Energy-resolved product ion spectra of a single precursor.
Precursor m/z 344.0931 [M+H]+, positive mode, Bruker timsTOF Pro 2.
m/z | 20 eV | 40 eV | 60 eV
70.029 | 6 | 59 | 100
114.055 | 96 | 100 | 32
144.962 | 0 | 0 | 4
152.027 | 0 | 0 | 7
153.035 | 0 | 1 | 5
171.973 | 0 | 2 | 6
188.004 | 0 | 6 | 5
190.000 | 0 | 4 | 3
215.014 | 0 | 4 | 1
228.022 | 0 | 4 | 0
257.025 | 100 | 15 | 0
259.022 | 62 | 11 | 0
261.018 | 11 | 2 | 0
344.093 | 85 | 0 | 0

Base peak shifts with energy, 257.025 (C11H11Cl2N2O+) first, then 70.029 (C3H4NO+) at the top of the ramp.
FRAGMENTS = 257.025 C11H11Cl2N2O+, 114.055 C5H8NO2+, 70.029 C3H4NO+
FORMULA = C15H19Cl2N3O2
NAME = 4-[4-(2,3-dichlorophenyl)piperazine-1-carbonyl]morpholine
SMILES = O=C(N1CCOCC1)N1CCN(c2cccc(Cl)c2Cl)CC1
